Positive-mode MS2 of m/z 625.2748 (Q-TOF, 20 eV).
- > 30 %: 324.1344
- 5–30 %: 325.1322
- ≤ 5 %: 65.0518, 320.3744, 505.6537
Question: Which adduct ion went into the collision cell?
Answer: [2M+Na]+
Question: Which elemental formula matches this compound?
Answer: C16H19N3O3
